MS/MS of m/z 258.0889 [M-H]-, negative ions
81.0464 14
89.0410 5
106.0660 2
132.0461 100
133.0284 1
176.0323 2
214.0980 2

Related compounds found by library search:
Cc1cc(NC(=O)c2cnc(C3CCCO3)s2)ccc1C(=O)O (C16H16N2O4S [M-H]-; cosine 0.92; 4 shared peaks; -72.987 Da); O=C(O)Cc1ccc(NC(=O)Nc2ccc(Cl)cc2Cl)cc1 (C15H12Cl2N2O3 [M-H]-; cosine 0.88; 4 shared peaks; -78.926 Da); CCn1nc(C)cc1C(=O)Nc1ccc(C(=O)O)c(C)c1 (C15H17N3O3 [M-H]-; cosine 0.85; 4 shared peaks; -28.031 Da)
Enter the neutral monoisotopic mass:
259.0957
Formulas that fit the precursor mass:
C13H13N3O3 (+1.9 ppm), C7H19Cl2N5O (-1.9 ppm), C10H14FN3O4 (-2.5 ppm), C12H18ClNO3 (-5.2 ppm), C6H18FN5OS2 (+9.6 ppm); 21 CHNOPSFCl formulas within 10 ppm
Identify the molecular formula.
C13H13N3O3
Peak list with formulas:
132.0461 C8H6NO-, 89.0410 C7H5-, 81.0464 C4H5N2-
Structure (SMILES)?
Cc1cc(NC(=O)c2ccnn2C)ccc1C(=O)O
Which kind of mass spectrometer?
Bruker timsTOF Pro 2
Collision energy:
40 eV
CCS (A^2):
159.8
